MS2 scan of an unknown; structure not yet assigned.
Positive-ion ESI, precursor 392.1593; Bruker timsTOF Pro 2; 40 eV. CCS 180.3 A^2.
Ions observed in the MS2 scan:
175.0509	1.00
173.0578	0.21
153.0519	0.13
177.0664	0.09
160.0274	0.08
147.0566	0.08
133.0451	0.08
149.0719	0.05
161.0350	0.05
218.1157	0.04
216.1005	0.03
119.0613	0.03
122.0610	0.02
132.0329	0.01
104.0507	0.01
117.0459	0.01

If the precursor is [M+H]+, then M = 392.1593 - 1.0073 = 391.1520 Da.
112 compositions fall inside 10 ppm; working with C20H20F3N3O2 (+3.2 ppm; RDBE 11).
Fragment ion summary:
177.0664 C9H9N2O2+, loss of C11H12F3N
175.0509 C9H7N2O2+, loss of C11H14F3N
173.0578 C9H8F3+, loss of C11H13N3O2
160.0274 C8H4N2O2+, loss of C12H17F3N
133.0451 C9H6F+, loss of C11H15F2N3O2
Annotation: CCN(CCc1ccc(C(F)(F)F)cc1)C(=O)c1cnn2c(OC)cccc12, C20H20F3N3O2
